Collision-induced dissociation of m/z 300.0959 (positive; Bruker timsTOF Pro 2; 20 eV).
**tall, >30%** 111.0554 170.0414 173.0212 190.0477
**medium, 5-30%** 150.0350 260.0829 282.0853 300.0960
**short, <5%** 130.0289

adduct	[M+H]+
neutral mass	299.0882
precursor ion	C13H13F3N3O2+
fragments	282.0853 C13H11F3N3O+, 190.0477 C8H7F3NO+, 173.0212 C8H4F3O+, 170.0414 C8H6F2NO+, 111.0554 C5H7N2O+
formula	C13H12F3N3O2
rdbe	8
smiles	Cc1noc(CCNC(=O)c2ccccc2C(F)(F)F)n1
